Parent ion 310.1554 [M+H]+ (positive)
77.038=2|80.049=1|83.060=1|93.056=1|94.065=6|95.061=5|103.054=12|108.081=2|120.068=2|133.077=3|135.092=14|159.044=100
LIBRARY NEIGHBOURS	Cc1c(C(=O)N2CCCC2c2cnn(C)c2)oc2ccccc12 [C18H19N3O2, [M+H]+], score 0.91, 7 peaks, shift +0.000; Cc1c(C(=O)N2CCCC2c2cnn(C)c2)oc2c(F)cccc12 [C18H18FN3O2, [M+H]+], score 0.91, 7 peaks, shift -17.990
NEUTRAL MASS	309.1477
FORMULA	C18H19N3O2
FRAGMENTS	159.044 C10H7O2+; 135.092 C8H11N2+; 103.054 C8H7+; 95.061 C5H7N2+; 94.065 C6H8N+
SMILES	Cc1ccc2oc(C(=O)N3CCCC3c3cnn(C)c3)cc2c1
INSTRUMENT	Bruker timsTOF Pro 2
COLLISION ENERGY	40 eV
CCS	183.8
